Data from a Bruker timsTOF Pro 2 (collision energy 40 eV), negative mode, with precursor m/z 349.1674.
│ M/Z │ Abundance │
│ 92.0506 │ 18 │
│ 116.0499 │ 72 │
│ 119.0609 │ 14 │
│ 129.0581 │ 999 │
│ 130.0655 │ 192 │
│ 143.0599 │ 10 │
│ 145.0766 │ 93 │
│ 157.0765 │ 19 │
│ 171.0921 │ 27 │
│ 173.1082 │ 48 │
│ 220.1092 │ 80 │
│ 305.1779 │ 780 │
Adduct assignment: [M-H]-. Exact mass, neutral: 350.1743. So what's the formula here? C20H22N4O2. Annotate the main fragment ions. 305.1779 C19H21N4-, 130.0655 C9H8N-, 129.0581 C9H7N-. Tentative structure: O=C(O)c1cccnc1CN1CCN(Cc2cc3ccccc3[nH]2)CC1. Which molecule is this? 2-({4-[(1H-indol-2-yl)methyl]piperazin-1-yl}methyl)pyridine-3-carboxylic acid.
